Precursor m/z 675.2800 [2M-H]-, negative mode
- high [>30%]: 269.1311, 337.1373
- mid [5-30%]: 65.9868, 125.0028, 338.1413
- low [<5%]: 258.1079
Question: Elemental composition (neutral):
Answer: C17H20F2N2O3
Question: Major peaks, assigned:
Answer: 337.1373 C17H19F2N2O3-
Question: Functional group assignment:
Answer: amide, lactam, benzene ring, pyrrolidine
Question: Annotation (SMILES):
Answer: O=C1Cc2cc(CCCC(=O)N3CCC(OC(F)F)C3)ccc2N1
Question: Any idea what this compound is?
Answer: 5-{4-[(3S)-3-(difluoromethoxy)pyrrolidin-1-yl]-4-oxobutyl}-2,3-dihydro-1H-indol-2-one
Question: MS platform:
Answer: Bruker timsTOF Pro 2
Question: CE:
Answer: 60 eV
Question: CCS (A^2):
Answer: 245.6
